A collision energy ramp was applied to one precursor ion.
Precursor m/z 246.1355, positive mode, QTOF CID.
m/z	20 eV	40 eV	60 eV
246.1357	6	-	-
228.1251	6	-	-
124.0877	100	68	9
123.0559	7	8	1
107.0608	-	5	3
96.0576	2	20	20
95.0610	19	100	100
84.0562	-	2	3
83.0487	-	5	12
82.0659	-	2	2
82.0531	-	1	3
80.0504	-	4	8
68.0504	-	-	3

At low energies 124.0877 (C6H10N3+) dominates the spectrum; 95.0610 (C5H7N2+) does so at high energies.
{"adduct": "[M+H]+", "fragments": "124.0877 C6H10N3+; 96.0576 C4H6N3+; 95.0610 C5H7N2+", "formula": "C12H15N5O", "smiles": "Cn1ccc(CC(=O)Nc2cc(C3CC3)n[nH]2)n1", "name": "N-(3-cyclopropyl-1H-pyrazol-5-yl)-2-(1-methyl-1H-pyrazol-3-yl)acetamide"}
